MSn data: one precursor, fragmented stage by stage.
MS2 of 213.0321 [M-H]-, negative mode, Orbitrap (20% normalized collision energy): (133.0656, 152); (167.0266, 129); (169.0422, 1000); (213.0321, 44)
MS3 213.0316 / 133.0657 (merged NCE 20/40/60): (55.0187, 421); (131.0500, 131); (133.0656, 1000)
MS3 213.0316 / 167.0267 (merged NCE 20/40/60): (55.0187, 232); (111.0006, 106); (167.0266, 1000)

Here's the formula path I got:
C10H10ClO3-, minus CHClO2 gives C9H9O-
C10H10ClO3-, minus CH2O2 gives C9H8ClO-
1. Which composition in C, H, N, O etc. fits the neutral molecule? C10H11ClO3
2. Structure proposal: C(O)(CC)(C(=O)O)c1cccc(Cl)c1
